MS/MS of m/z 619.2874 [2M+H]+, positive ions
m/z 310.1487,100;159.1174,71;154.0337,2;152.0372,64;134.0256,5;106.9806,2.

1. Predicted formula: C16H23NO3S
2. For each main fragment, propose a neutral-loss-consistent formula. 310.1487 C16H24NO3S+; 159.1174 C12H15+; 152.0372 C4H10NO3S+
3. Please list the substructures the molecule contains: amide, alcohol, benzene ring
4. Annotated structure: CC(NC(=O)CS(=O)CCO)c1ccc2c(c1)CCCC2
5. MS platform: Bruker timsTOF Pro 2
6. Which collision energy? 20 eV
7. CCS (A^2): 240.6
